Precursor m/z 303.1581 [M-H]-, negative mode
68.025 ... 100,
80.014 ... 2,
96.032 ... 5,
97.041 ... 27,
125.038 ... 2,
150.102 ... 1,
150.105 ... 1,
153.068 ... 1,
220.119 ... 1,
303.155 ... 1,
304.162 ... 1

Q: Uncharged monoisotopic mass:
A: 304.1648
Q: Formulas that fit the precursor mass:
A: C14H20N6O2 (+2.0 ppm), C9H21ClN10 (+4.8 ppm), C19H22F2O (+4.9 ppm); 23 CHNOPSFCl formulas within 10 ppm
Q: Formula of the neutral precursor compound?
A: C14H20N6O2
Q: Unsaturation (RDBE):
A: 8
Q: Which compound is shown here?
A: N-(3-methyl-1,2-oxazol-5-yl)-2-{3-[(1H-1,2,4-triazol-1-yl)methyl]piperidin-1-yl}acetamide
Q: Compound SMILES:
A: Cc1cc(NC(=O)CN2CCCC(Cn3cncn3)C2)on1
Q: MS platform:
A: Bruker timsTOF Pro 2
Q: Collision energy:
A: 40 eV
Q: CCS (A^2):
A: 175.7
